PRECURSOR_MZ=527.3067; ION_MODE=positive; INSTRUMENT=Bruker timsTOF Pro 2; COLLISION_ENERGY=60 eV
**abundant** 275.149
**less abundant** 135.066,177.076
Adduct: [2M+Na]+
Formula: C12H20N4O2
Fragments: 275.149 C12H20N4NaO2+; 177.076 C6H10N4NaO+; 135.066 C6H7N4+
Name: 2-(1-hydroxycyclohexyl)-N-methyl-N-[(4H-1,2,4-triazol-3-yl)methyl]acetamide
Smiles: CN(Cc1nnc[nH]1)C(=O)CC1(O)CCCCC1
